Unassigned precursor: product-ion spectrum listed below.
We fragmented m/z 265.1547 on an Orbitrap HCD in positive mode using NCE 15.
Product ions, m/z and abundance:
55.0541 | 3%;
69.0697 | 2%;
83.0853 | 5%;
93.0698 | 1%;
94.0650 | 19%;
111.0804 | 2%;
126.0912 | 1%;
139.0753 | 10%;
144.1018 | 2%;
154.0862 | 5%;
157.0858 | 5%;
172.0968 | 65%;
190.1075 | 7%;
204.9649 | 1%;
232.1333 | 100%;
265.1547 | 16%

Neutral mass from [M+H]+: 265.1547 - 1.0073 = 264.1474 Da.
6 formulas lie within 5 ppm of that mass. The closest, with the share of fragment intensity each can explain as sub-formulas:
C14H20N2O3 +0.1 ppm, 96%
C12H22F2N2S +0.9 ppm, 44%
C11H21FN2O4 -4.2 ppm, 41%
Only C14H20N2O3 explains m/z 232.1333, assigning it to C14H18NO2+; C12H22F2N2S does not.
In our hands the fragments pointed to C14H20N2O3: +0.1 ppm, RDBE 6.
Given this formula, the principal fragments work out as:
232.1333 C14H18NO2+, loss of H3NO
172.0968 C8H14NO3+, loss of C6H7N
157.0858 C8H13O3+, loss of C6H8N2
139.0753 C8H11O2+, loss of C6H10N2O
94.0650 C6H8N+, loss of C8H13NO3
Structural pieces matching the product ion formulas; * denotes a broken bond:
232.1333 *C(=O)CCCCCCC(=O)Nc1ccccc1
172.0968 *C(=O)CCCCCCC(=O)NO
139.0753 *C(=O)CCCCCCC(*)=O
94.0650 *Nc1ccccc1
Which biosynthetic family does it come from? Amino acids and Peptides > Small peptides > Dipeptides
Natural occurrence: Humicola fuscoatra
Identification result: Vorinostat (C14H20N2O3) with SMILES c1ccccc1NC(=O)CCCCCCC(=O)NO.
